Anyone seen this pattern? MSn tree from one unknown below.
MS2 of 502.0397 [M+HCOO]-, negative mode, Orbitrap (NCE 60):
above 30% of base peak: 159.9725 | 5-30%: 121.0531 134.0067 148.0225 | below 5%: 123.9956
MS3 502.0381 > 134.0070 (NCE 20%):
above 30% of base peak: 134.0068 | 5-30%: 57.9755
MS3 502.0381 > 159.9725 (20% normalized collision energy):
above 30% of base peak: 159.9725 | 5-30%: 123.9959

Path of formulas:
C23H18Cl2N3O4S- -(C16H14Cl2N2O4)-> C7H4NS-
C23H18Cl2N3O4S- -(C17H14N2O4S)-> C6H4Cl2N-
Elemental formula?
C22H17Cl2N3O2S
Structure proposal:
c1cc(Cl)c(Cl)cc1NC(=O)Nc1ccc(OCc2nc3ccccc3s2)cc1C
Name:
diflapolin
